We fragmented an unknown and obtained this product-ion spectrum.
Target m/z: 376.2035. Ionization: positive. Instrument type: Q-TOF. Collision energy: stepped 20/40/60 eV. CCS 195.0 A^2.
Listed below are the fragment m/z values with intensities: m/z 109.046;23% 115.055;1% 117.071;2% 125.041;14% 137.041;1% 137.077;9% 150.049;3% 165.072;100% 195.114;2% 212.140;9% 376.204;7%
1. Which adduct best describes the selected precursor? [M+H]+
2. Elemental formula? C20H26FN3O3
3. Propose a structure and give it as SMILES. CC(C)(C)c1noc(CCCC(=O)NC2CCCOc3cc(F)ccc32)n1
4. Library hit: 4-(3-tert-butyl-1,2,4-oxadiazol-5-yl)-N-(8-fluoro-2,3,4,5-tetrahydro-1-benzoxepin-5-yl)butanamide
